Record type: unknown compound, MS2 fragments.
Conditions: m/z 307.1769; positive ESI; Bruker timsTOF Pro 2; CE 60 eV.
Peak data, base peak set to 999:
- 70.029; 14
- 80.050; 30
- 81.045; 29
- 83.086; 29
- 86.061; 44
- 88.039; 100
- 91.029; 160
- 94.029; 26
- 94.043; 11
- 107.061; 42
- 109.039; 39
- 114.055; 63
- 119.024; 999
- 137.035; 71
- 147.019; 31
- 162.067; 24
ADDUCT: [M+H]+
FORMULA: C15H22N4O3
NAME: N-(6-carbamoylpyridin-3-yl)-3-(2-methylpropyl)morpholine-4-carboxamide
SMILES: CC(C)CC1COCCN1C(=O)Nc1ccc(C(N)=O)nc1
